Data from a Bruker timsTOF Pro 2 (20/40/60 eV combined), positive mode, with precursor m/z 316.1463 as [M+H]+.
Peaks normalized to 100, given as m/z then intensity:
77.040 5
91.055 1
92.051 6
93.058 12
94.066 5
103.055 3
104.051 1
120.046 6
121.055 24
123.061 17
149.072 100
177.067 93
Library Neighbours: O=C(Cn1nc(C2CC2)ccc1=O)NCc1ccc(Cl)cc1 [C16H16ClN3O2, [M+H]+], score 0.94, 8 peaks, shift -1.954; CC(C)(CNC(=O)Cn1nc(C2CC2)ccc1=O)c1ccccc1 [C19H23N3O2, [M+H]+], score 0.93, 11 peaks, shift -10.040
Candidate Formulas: C9H20ClF2N7O (+1.4 ppm), C17H18FN3O2 (+2.3 ppm), C10H15F2N9O (+7.2 ppm); 34 CHNOPSFCl formulas within 10 ppm
Formula: C17H18FN3O2
Precursor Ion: C17H19FN3O2+
Fragments: 177.067 C9H9N2O2+; 123.061 C8H8F+
Smiles: Cc1ccc(CNC(=O)Cn2nc(C3CC3)ccc2=O)cc1F
Name: 2-(3-cyclopropyl-6-oxo-1,6-dihydropyridazin-1-yl)-N-[(3-fluoro-4-methylphenyl)methyl]acetamide
